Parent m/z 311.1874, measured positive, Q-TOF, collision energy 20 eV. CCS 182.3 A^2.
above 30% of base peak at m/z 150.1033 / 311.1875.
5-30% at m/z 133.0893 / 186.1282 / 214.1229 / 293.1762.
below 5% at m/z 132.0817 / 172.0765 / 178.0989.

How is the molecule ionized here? [M+H]+
What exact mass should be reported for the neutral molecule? 310.1794
Deduce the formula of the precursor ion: C18H23N4O+
Main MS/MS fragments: 293.1762 C18H21N4+, 186.1282 C13H16N+, 150.1033 C8H12N3+
Formula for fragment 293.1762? C18H21N4+
Which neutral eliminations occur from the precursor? H2O (water) to 293.1762
Which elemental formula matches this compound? C18H22N4O
What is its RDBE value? 10
Detected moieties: lactam, aniline nitrogen, benzene ring, pyrazole
Enter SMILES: Cn1cc(N2CCCC(Nc3ccc4c(c3)CCC4)C2=O)cn1
